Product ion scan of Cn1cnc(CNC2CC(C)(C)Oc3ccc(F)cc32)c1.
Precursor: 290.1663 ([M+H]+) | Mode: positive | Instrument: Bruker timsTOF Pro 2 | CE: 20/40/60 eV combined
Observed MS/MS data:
Dominant [>30%] | 95.0608 [C5H7N2+] / 179.0873 [C11H12FO+]
Intermediate [5-30%] | 109.0452 [C7H6F+] / 112.0873 [C5H10N3+] / 123.0609 [C8H8F+] / 125.0401 [C7H6FO+] / 137.0403 [C8H6FO+] / 151.0559 [C9H8FO+]
Collision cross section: 165.3
